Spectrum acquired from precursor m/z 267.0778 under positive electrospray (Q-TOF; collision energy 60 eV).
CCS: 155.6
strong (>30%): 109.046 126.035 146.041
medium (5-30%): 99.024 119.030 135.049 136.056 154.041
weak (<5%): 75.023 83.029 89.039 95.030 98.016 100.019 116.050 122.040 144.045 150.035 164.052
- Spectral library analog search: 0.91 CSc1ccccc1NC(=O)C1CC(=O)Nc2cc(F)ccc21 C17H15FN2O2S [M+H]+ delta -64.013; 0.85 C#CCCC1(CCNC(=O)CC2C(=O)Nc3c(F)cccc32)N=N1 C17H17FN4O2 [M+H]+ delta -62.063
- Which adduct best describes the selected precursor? [M+H]+
- What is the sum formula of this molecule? C12H11FN2O4
- Product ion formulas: 164.052 C9H7FNO+, 146.041 C9H5FN+, 136.056 C8H7FN+, 135.049 C8H6FN+, 119.030 C8H4F+, 109.046 C7H6F+
- Assigned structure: O=C(O)CNC(=O)C1CC(=O)Nc2cc(F)ccc21
